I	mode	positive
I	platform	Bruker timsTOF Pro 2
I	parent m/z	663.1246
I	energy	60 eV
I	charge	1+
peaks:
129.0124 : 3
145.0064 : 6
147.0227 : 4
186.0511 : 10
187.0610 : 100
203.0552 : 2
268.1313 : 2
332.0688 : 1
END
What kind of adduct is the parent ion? [2M+H]+. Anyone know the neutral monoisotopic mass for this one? 331.0602. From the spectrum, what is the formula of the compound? C13H12F3N3O2S. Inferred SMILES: Cn1cnc(S(=O)(=O)N2CCc3c2cccc3C(F)(F)F)c1.
